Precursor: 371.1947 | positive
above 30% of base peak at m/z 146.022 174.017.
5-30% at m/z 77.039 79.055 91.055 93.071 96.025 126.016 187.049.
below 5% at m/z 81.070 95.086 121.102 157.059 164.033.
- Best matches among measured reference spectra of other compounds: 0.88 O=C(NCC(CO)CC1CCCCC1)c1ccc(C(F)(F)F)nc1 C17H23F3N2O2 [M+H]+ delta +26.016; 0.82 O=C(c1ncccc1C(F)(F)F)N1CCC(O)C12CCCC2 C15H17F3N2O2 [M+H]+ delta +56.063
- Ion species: [M+H]+
- Formulas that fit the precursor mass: C19H25F3N2O2 (+1.7 ppm), C16H29F3N2O2S (-7.5 ppm), C18H33ClF2OS (-9.3 ppm), C17H27FN4O2S (+9.6 ppm); 64 CHNOPSFCl formulas within 10 ppm
- Based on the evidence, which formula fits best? C19H25F3N2O2
- State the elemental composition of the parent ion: C19H26F3N2O2+
- Exercise: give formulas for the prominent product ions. 187.049 C8H6F3N2+; 174.017 C7H3F3NO+; 146.022 C6H3F3N+
- Rings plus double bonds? 7
- SMILES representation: C(F)(F)(F)c1ccc(C(=O)N(C)C2CC(OCC)C23CCCCC3)cn1
- Instrument: Bruker timsTOF Pro 2
- CE: 60 eV
- CCS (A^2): 187.5
